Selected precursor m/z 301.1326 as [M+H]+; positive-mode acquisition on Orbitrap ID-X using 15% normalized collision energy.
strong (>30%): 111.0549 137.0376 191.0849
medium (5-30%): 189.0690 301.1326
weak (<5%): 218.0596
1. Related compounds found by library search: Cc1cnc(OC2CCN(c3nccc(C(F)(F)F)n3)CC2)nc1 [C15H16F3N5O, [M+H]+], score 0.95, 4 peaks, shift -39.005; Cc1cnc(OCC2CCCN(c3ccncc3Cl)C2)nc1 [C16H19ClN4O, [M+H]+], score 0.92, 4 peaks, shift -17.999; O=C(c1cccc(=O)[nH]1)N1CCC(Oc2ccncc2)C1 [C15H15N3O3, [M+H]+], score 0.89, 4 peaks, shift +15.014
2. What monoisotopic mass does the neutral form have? 300.1256
3. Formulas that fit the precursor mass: C12H20N4O3S (-1.0 ppm), C12H26ClO4P (-1.3 ppm), C12H18ClFN6 (-4.1 ppm); 20 CHNOPSFCl formulas within 5 ppm
4. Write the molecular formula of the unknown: C12H20N4O3S
5. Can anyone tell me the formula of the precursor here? C12H21N4O3S+
6. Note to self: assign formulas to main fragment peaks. 191.0849 C7H15N2O2S+; 137.0376 C3H9N2O2S+; 111.0549 C5H7N2O+
7. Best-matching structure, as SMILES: Cc1cnc(OC2CCN(S(=O)(=O)N(C)C)CC2)nc1
